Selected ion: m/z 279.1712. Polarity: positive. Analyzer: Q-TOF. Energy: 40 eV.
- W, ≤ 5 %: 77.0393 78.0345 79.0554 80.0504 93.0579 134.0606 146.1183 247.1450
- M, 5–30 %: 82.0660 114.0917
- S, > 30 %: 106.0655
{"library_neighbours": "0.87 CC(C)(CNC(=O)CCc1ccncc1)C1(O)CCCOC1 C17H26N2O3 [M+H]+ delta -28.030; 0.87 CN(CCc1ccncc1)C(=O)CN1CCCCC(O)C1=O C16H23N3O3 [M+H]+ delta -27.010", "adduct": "[M+H]+", "formula": "C15H22N2O3", "smiles": "COCC1CC(OC)CN1C(=O)CCc1ccncc1"}
